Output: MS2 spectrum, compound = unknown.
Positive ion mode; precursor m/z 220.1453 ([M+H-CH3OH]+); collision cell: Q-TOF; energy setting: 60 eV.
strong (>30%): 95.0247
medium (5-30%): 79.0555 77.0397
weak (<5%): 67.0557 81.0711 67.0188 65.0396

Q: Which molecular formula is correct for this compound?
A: C13H21N3O2
Q: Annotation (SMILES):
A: COC1(CNC(=O)c2cc[nH]n2)CCC(C)CC1
